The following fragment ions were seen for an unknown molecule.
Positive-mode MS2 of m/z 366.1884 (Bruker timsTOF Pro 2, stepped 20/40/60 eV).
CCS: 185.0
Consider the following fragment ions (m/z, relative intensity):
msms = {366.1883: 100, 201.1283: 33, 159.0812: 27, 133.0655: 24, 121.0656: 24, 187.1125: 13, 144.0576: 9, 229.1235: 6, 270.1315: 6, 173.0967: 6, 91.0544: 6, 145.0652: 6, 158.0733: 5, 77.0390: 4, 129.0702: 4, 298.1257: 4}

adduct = [M+H]+
formula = C20H25F2NO3
smiles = COc1ccc(C2(C(=O)N3CCC(OC(F)F)C3)CC3(CCC3)C2)cc1
